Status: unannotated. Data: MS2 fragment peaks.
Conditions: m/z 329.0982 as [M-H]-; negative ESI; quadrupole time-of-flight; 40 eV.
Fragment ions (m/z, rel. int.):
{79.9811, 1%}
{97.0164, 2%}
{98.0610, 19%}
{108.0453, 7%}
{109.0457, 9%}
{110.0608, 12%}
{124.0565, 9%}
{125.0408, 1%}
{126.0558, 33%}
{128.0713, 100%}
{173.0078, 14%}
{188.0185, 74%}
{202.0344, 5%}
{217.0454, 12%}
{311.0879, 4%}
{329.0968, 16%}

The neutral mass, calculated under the [M-H]- assumption, is 329.0982 + 1.0073 = 330.1055 Da.
Note: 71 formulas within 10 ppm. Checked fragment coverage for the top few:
C12H13F3N6O2 +0.8 ppm, 100%
C14H19FN2O4S +1.6 ppm, 100%
C10H18N8OS2 +3.0 ppm, 100%
C15H12F2N6O +4.3 ppm, 100%
Coverage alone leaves C14H19FN2O4S and C12H13F3N6O2 tied. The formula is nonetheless C14H19FN2O4S (+1.6 ppm, RDBE 6).
MS2 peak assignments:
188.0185 C7H7FNO2S-, loss of C7H11NO2
173.0078 C7H6FO2S-, loss of C7H12N2O2
128.0713 C6H10NO2-, loss of C8H8FNO2S
126.0558 C6H8NO2-, loss of C8H10FNO2S
98.0610 C5H8NO-, loss of C9H10FNO3S
Candidate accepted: c1c(F)ccc(C)c1S(=O)(=O)NCC1(C(N)=O)CCOCC1, C14H19FN2O4S.
Closely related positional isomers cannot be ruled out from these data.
